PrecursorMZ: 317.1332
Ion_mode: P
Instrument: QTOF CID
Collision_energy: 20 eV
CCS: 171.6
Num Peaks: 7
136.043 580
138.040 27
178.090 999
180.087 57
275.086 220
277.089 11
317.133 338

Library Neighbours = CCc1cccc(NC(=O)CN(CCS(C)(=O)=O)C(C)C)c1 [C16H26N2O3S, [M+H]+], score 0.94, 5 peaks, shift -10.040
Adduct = [M+H]+
Neutral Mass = 316.1257
Candidate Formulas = C14H21FN2O3S (+0.7 ppm), C19H18F2O2 (-4.9 ppm), C14H24ClF3S (+6.3 ppm), C12H18F2N6S (-7.1 ppm), C14H21F5S (-7.9 ppm); 53 CHNOPSFCl formulas within 10 ppm
Formula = C14H21FN2O3S
Fragments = 275.086 C11H16FN2O3S+; 178.090 C7H16NO2S+; 136.043 C4H10NO2S+
Groups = amide; sulfone; tertiary amine; benzene ring; aryl fluoride
Name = N-(4-fluorophenyl)-2-[(2-methanesulfonylethyl)(propan-2-yl)amino]acetamide
Smiles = C(C(=O)Nc1ccc(F)cc1)N(CCS(C)(=O)=O)C(C)C
